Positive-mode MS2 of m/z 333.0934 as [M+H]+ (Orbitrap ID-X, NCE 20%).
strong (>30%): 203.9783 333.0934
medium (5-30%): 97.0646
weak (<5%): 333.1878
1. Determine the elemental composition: C13H20N2O4S2
2. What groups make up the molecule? amide, sulfonamide, thiophene
3. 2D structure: Cc1cc(S(N)(=O)=O)sc1C(=O)N(C)CC1CCCOC1
